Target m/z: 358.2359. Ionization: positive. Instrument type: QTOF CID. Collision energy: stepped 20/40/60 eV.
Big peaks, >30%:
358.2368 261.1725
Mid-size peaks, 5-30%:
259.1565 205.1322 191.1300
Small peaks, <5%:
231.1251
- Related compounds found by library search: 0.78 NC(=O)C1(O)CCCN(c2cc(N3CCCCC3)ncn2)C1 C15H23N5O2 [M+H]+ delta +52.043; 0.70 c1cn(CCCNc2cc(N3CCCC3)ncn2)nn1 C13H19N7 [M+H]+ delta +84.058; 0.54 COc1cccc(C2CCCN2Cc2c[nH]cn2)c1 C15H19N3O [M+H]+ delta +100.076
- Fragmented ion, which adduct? [M+H]+
- Formula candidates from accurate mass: C17H31F4NO2 (-1.3 ppm), C17H32ClN5O (-2.6 ppm), C18H27N7O (+2.6 ppm), C12H29F2N7O3 (-3.8 ppm), C12H32ClN7O3 (+8.7 ppm); 24 CHNOPSFCl formulas within 10 ppm
- From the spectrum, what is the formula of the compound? C18H27N7O
- Which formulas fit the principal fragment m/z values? 261.1725 C14H21N4O+, 259.1565 C14H19N4O+, 191.1300 C10H15N4+
- SMILES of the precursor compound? Cn1cnnc1CC1(O)CCCN(c2ccnc(N3CCCCC3)n2)C1
